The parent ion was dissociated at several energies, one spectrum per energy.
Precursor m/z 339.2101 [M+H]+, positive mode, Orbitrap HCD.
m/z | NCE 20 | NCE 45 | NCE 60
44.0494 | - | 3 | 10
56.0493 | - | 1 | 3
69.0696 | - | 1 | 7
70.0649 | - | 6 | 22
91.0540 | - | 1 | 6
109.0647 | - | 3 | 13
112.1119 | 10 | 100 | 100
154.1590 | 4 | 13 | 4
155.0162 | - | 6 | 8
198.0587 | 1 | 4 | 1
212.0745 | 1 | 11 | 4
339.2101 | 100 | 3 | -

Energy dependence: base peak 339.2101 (C18H31N2O2S+) at low CE -> 112.1119 (C7H14N+) at high CE.
Q: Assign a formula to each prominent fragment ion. 212.0745 C10H14NO2S+; 154.1590 C10H20N+; 112.1119 C7H14N+; 70.0649 C4H8N+. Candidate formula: C18H30N2O2S. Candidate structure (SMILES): Cc1cccc(S(=O)(=O)N(C)C(C)CCN2CCC(C)CC2)c1.
